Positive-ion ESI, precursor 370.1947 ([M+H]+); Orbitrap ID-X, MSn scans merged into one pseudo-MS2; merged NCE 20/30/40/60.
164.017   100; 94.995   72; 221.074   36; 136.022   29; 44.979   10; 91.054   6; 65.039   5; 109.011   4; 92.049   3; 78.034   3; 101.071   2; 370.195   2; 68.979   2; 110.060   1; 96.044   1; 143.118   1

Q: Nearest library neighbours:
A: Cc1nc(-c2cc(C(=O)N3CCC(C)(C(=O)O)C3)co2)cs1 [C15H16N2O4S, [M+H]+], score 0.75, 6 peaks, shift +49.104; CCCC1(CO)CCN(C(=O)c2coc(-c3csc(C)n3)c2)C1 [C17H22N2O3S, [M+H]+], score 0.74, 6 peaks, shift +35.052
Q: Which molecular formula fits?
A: C21H27N3OS
Q: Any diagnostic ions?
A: 91.054 = benzyl/tropylium
Q: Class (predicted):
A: Thienopyrroles
Q: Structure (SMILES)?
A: CC(C)N(CCCNC(=O)c1cc2sccc2n1C)Cc1ccccc1
